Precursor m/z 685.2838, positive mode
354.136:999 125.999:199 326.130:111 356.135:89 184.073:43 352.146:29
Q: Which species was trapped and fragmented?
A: [2M+Na]+
Q: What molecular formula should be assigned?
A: C16H21N5OS
Q: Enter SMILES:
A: CNC(=O)C(Cc1ccccc1)Sc1nnnn1C1CCCC1
Q: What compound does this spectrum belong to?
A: 2-[(1-cyclopentyl-1H-1,2,3,4-tetrazol-5-yl)sulfanyl]-N-methyl-3-phenylpropanamide
Q: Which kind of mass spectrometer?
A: Bruker timsTOF Pro 2
Q: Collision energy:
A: stepped 20/40/60 eV
Q: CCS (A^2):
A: 260.0
